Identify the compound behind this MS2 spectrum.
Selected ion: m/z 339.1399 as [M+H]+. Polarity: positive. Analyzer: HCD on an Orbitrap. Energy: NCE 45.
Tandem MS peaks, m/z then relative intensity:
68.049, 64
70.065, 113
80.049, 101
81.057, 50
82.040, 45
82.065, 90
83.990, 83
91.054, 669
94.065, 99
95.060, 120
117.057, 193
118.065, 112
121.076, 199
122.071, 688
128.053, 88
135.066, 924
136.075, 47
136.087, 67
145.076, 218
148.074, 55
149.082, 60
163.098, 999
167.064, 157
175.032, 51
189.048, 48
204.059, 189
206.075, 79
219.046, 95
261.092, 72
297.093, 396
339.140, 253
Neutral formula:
C17H18N6S
Q: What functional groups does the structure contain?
benzene ring; pyrazole
Candidate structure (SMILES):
CCCc1cc(-c2nn3c(Cc4ccccc4)nnc3s2)n(C)n1
